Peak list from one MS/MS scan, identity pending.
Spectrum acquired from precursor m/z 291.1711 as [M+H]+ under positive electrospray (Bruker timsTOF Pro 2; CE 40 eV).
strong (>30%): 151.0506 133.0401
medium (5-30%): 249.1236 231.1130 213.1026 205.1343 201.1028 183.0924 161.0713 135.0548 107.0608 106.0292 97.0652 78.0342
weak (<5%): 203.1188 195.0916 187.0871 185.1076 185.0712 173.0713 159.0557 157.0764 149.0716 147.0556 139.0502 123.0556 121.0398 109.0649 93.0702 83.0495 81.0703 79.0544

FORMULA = C16H22N2O3
RDBE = 7
SMILES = c1ccnc(N2CCC3(CCOC3)C2)c1C(=O)OC(C)C
NAME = propan-2-yl 2-{2-oxa-7-azaspiro[4.4]nonan-7-yl}pyridine-3-carboxylate
